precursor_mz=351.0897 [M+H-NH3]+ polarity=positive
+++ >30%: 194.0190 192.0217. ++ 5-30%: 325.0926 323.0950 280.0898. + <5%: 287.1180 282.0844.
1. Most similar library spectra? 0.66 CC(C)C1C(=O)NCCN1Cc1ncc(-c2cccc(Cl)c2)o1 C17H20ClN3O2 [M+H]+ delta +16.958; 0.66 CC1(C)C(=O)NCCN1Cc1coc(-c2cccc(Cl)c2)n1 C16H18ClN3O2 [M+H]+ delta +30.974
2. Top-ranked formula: C20H18ClN3O2
3. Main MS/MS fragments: 323.0950 C19H16ClN2O+, 192.0217 C10H7ClNO+
4. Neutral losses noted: CO (carbon monoxide) to 323.0950
5. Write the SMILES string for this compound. Cn1c(C(=O)N2Cc3ccccc3CC2C(N)=O)c(Cl)c2ccccc21
6. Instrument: Bruker timsTOF Pro 2
7. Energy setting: 20 eV
8. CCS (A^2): 176.6
